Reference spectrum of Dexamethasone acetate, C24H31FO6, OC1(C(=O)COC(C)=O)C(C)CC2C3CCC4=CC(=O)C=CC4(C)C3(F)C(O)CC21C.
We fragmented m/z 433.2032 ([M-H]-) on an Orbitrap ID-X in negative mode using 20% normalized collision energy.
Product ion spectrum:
59.013 (100, C2H3O2-), 353.174 (18, C22H25O4-), 361.180 (12, C24H25O3-)
